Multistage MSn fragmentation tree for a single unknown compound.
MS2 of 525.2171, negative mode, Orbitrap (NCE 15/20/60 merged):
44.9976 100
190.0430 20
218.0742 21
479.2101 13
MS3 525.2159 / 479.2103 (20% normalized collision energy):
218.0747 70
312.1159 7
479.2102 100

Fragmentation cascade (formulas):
C27H33N4O5S-, minus CH2O2 gives C26H31N4O3S-
Which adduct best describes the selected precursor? [M+HCOO]-
Determine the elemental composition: C26H32N4O3S
Compound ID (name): 1-{2-CYCLOBUTYL-5-METHYLTHIENO[3,4-D]PYRIMIDIN-4-YL}-N-[(3,5-DIMETHOXYPHENYL)METHYL]PIPERIDINE-4-CARBOXAMIDE
Compound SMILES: COc1cc(CNC(=O)C2CCN(c3nc(C4CCC4)nc4csc(C)c34)CC2)cc(OC)c1
